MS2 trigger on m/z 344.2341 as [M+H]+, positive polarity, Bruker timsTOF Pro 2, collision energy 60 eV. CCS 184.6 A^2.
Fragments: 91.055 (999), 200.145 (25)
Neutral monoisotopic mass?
343.2260
Formulas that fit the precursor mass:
C18H34NO3P (-2.4 ppm), C20H29N3O2 (+2.5 ppm), C14H31F2N3O4 (-4.2 ppm); 20 CHNOPSFCl formulas within 10 ppm
Provide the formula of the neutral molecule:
C20H29N3O2
Exercise: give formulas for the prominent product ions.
91.055 C7H7+
Ring/double-bond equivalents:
8
Annotated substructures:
tertiary amine, urea, benzene ring, piperidine, pyrrolidine
Assigned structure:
O=C(NCC1CCCO1)NC1CC2CCC(C1)N2Cc1ccccc1
